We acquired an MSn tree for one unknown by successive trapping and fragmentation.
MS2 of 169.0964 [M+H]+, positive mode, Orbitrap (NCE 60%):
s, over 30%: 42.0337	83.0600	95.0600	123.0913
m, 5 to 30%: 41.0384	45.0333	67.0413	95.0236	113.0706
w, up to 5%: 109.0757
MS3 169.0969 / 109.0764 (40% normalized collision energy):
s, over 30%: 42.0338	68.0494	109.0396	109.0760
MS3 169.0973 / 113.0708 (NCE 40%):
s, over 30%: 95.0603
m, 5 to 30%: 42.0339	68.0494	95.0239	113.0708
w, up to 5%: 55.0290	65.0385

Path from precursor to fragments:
C8H13N2O2+, minus C2H4O2 gives C6H9N2+
C8H13N2O2+, minus C3H4O gives C5H9N2O+
Question: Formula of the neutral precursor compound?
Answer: C8H12N2O2
Question: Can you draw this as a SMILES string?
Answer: CCC(C(=O)O)n1nccc1C
Question: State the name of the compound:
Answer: 2-(5-methyl-1H-pyrazol-1-yl)butanoic acid
